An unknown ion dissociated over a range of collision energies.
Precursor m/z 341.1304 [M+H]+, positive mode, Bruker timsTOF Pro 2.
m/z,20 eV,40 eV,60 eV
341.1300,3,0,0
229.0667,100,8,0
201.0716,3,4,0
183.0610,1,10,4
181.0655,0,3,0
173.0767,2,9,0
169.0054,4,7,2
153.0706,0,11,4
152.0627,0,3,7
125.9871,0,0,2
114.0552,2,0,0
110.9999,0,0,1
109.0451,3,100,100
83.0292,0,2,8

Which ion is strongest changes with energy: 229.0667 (C14H10FO2+) at the low end, 109.0451 (C7H6F+) at the high end.
fragments	229.0667 C14H10FO2+; 109.0451 C7H6F+
formula	C19H17FN2O3
smiles	Cc1noc(C)c1NC(=O)c1cccc(OCc2ccc(F)cc2)c1
